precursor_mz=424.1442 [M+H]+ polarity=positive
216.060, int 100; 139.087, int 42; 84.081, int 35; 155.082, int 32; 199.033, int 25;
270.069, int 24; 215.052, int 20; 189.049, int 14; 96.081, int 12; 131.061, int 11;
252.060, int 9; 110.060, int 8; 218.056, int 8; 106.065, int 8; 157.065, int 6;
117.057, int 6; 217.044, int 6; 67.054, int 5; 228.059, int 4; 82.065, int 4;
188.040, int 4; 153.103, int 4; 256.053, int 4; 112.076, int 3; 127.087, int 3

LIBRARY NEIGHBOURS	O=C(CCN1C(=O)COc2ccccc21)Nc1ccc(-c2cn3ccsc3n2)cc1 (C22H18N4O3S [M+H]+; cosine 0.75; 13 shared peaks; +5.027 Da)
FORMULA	C21H21N5O3S
NAME	3-{2,4-dioxo-1,3-diazaspiro[4.4]nonan-3-yl}-N-(4-{imidazo[2,1-b][1,3]thiazol-6-yl}phenyl)propanamide
SMILES	O=C(CCN1C(=O)NC2(CCCC2)C1=O)Nc1ccc(-c2cn3ccsc3n2)cc1
INSTRUMENT	Bruker timsTOF Pro 2
COLLISION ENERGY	60 eV
CCS	215.6
